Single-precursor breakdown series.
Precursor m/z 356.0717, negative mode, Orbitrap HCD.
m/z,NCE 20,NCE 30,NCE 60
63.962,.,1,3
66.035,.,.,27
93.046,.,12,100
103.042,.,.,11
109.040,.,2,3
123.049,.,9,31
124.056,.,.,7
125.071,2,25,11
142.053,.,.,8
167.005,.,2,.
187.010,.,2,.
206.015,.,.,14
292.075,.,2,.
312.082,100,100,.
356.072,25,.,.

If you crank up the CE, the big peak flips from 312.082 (C13H15FN3O3S-) to 93.046 (C5H5N2-).
Question: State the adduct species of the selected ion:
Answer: [M-H]-
Question: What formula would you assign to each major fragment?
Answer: 312.082 C13H15FN3O3S-, 125.071 C6H9N2O-, 103.042 C7H5N-, 93.046 C5H5N2-, 66.035 C4H4N-
Question: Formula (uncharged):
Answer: C14H16FN3O5S
Question: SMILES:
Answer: COCCn1cc(S(=O)(=O)Nc2c(F)ccc(C)c2C(=O)O)cn1
